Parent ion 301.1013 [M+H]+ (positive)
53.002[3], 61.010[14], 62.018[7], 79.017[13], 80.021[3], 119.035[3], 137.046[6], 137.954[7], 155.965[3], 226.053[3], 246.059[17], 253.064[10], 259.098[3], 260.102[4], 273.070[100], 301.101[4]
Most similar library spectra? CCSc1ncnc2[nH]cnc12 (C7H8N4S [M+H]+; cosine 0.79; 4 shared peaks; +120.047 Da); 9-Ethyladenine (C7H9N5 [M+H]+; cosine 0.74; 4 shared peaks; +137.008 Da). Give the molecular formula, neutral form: C14H10F2N6. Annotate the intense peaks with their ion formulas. 273.070 C12H7F2N6+; 253.064 C12H6FN6+; 246.059 C11H6F2N5+. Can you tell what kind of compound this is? Organoheterocyclic compounds > Imidazopyrimidines > Purines and purine derivatives. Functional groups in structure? aniline nitrogen, nitrile, benzene ring, imidazole, pyrimidine, aryl fluoride. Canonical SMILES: CCn1cnc2c(Nc3cc(F)cc(F)c3)nc(C#N)nc21. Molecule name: Cruzain-IN-1. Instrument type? Orbitrap ID-X. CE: NCE 45.
